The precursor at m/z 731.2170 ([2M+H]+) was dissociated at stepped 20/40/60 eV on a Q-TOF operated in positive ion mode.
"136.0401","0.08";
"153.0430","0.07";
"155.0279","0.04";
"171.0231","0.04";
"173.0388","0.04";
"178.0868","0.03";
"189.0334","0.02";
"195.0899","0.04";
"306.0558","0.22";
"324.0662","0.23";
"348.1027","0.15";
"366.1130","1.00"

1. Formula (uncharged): C16H19N3O5S
2. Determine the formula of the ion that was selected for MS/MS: C32H39N6O10S2+
3. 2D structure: O(c1ccc(C(=O)O)cc1NS(=O)(=O)c1cnc2n1CCC2)C(C)C
4. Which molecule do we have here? 4-(propan-2-yloxy)-3-{5H,6H,7H-pyrrolo[1,2-a]imidazole-3-sulfonamido}benzoic acid
